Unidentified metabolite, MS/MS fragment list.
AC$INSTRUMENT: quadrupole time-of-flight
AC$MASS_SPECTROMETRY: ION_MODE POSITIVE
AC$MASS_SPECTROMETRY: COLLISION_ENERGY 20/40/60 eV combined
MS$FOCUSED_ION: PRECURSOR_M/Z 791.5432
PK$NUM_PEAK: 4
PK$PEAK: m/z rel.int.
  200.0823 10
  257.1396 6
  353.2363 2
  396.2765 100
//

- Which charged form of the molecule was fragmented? [2M+H]+
- What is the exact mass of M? 395.2685
- Precursor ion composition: C46H67N10O2+
- MolecularFormula: C23H33N5O
- Which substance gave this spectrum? N-{3-[4-(cyclohexylmethyl)-1,4-diazepane-1-carbonyl]phenyl}-1-methyl-1H-pyrazol-4-amine
- Any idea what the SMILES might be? Cn1cc(Nc2cccc(C(=O)N3CCCN(CC4CCCCC4)CC3)c2)cn1
